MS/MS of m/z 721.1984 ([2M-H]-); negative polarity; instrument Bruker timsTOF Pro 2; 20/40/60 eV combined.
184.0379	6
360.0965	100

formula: C18H14F3N3O2
precursor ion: C36H27F6N6O4-
fragments: 360.0965 C18H13F3N3O2-; 184.0379 C9H5F3N-
smiles: O=C(Nc1cnc2c(c1)COCC2)c1cc2ccc(C(F)(F)F)cc2[nH]1
